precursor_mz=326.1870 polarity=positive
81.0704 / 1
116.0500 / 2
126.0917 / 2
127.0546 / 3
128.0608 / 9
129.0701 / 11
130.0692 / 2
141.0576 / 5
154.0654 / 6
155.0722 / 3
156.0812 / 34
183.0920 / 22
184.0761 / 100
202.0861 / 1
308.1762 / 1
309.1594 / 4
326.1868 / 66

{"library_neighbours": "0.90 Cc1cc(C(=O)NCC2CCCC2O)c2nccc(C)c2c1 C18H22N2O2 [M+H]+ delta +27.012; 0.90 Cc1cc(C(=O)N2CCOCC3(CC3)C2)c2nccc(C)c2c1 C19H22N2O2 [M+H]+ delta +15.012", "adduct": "[M+H]+", "formula": "C19H23N3O2", "fragments": "184.0761 C12H10NO+, 183.0920 C12H11N2+, 156.0812 C11H10N+", "smiles": "Cc1cc(C(=O)NC2CCC(C(N)=O)CC2)c2nccc(C)c2c1", "instrument": "Bruker timsTOF Pro 2", "collision_energy": "20/40/60 eV combined", "ccs": "179.6"}
